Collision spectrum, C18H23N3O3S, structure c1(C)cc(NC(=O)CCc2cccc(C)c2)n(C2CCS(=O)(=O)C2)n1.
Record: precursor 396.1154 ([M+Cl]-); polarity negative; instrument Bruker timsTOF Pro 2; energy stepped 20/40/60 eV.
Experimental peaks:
strong (>30%): 96.057 [C4H6N3-] 242.130 [C14H16N3O-]
medium (5-30%): 145.063 360.140 [C18H22N3O3S-]
weak (<5%): 123.043
